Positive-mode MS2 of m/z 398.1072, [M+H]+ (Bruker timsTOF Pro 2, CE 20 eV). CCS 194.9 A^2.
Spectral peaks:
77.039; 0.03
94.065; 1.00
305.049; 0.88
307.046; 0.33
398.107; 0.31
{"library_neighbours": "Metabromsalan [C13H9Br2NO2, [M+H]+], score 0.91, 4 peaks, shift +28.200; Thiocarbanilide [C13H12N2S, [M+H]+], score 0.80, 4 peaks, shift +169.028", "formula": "C21H17ClFN3O2", "diagnostic_ions": "77.039 = phenyl", "rdbe": "14", "groups": "amide; urea; benzene ring; aryl fluoride; aryl chloride", "smiles": "c1c(NC(=O)Nc2ccccc2)ccc(C)c1NC(=O)c1ccc(F)cc1Cl"}
